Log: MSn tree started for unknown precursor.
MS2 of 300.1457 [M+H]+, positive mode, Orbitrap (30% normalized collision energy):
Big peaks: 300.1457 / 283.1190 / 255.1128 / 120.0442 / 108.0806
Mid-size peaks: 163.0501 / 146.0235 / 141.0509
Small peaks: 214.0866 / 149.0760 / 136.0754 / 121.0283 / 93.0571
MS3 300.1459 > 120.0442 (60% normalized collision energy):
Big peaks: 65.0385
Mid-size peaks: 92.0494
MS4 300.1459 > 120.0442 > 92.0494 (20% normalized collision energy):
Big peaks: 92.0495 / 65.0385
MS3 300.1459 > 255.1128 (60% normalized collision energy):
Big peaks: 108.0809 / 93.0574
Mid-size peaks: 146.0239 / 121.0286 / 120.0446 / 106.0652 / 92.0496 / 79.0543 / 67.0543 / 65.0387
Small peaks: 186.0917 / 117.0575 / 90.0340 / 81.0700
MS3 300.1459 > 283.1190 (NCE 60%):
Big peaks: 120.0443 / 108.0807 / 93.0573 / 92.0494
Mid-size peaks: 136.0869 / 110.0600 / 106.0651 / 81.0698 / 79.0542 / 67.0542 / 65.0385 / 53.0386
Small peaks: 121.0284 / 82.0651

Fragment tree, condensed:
C15H18N5O2+ -(C8H12N4O)-> C7H6NO+ -(CO)-> C6H6N+
C15H18N5O2+ -(H3N)-> C15H15N4O2+
{"formula": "C15H17N5O2", "smiles": "Cn1nnc2c1CC(C(=O)Nc1ccc(C(N)=O)cc1)CC2", "name": "N-(4-carbamoylphenyl)-1-methyl-4,5,6,7-tetrahydro-1H-1,2,3-benzotriazole-6-carboxamide"}
